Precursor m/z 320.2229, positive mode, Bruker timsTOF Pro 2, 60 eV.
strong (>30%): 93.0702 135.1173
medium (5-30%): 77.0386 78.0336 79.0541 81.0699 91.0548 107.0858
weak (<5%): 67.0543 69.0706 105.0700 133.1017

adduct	[M+H]+
fragments	135.1173 C10H15+; 107.0858 C8H11+; 93.0702 C7H9+; 79.0541 C6H7+; 77.0386 C6H5+
formula	C19H29NO3
rdbe	6
name	ethyl 1-(adamantane-1-carbonyl)piperidine-4-carboxylate
smiles	CCOC(=O)C1CCN(C(=O)C23CC4CC(CC(C4)C2)C3)CC1
